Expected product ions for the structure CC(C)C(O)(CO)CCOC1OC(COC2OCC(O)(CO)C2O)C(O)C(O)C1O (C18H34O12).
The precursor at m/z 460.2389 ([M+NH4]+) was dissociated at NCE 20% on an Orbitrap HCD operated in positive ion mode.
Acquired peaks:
113.0959 1.00 [C7H13O+]
115.0389 0.04 [C5H7O3+]
131.1066 0.22 [C7H15O2+]
133.0494 0.05 [C5H9O4+]
149.1172 0.10 [C7H17O3+]
245.1388 0.02 [C12H21O5+]
311.1707 0.03 [C13H27O8+]
